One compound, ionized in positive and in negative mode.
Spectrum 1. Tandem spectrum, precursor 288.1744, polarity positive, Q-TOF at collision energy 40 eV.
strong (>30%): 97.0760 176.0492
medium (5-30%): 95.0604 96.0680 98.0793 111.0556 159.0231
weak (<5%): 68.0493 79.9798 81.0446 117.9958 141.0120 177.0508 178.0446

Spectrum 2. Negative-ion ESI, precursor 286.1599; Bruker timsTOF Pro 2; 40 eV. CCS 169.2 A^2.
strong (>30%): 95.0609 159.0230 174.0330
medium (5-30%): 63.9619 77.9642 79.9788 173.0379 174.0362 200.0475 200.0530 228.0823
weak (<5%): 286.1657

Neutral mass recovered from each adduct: 287.1671 from 288.1744 as [M+H]+, 287.1672 from 286.1599 as [M-H]-.
Question: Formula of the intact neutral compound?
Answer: C13H25N3O2S
Question: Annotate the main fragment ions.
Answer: from the [M+H]+ precursor, 97.0760 C5H9N2+, 96.0680 C5H8N2+, 95.0604 C5H7N2+, 79.9798 H2NO2S+
Question: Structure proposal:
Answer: CCCCC(CCC)NS(=O)(=O)c1cn(C)nc1C
Question: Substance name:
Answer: 1,3-dimethyl-N-(octan-4-yl)-1H-pyrazole-4-sulfonamide
